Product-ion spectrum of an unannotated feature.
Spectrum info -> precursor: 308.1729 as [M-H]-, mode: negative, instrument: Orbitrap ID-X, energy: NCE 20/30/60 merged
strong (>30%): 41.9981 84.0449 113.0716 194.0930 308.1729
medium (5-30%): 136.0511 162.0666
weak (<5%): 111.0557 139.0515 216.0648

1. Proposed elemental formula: C14H23N5O3
2. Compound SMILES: COCCn1nc(C)c(NC(=O)N2CCNC(=O)C2C)c1C
